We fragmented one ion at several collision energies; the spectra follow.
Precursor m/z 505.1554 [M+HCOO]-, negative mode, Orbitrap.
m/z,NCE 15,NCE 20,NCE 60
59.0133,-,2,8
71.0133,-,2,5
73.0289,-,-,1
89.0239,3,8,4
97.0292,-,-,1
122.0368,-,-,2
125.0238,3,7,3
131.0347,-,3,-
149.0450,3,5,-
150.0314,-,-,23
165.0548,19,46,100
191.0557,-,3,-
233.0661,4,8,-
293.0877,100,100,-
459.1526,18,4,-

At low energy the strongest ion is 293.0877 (C11H17O9-), but at high energy 165.0548 (C9H9O3-) outgrows it.
- Product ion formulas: 293.0877 C11H17O9-; 165.0548 C9H9O3-; 150.0314 C8H6O3-
- What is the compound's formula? C20H28O12
- Classification: Organic oxygen compounds / Organooxygen compounds
- Annotated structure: COc1ccc(C(C)=O)c(OC2OC(COC3OCC(O)(CO)C3O)C(O)C(O)C2O)c1
- Structure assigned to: Apiopaeonoside
- Reported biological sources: Paeonia suffruticosa
